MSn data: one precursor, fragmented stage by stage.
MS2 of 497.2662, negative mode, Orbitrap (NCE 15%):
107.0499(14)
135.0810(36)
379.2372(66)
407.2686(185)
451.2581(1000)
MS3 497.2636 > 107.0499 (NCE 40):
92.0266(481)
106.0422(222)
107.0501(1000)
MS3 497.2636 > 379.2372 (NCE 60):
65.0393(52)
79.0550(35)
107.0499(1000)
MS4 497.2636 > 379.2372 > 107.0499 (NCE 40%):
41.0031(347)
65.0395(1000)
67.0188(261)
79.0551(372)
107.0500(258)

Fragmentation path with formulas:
C28H37N2O6- -(C21H30N2O5)-> C7H7O-
C28H37N2O6- -(C4H6O4)-> C24H31N2O2- -(C17H24N2O)-> C7H7O-
- PRECURSOR_TYPE: [M+HCOO]-
- Determine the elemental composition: C27H36N2O4
- Which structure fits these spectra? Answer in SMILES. CCOc1cc(CC(=O)NC(CC(C)C)c2ccccc2N2CCCCC2)ccc1C(=O)O
- Compound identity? Repaglinide
- Source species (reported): Salvia regla
